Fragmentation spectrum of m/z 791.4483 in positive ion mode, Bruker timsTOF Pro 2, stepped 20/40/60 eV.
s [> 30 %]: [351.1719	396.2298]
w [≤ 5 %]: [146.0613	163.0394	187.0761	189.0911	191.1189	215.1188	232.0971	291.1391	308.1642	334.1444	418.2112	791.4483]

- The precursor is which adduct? [2M+H]+
- Which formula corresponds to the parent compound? C23H29N3O3
- Composition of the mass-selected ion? C46H59N6O6+
- What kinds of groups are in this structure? tertiary amine, urea, benzene ring, pyrrolidine
- SMILES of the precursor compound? CN(C)Cc1ccc(CNC(=O)N2CCCC2c2cccc3c2OCCO3)cc1
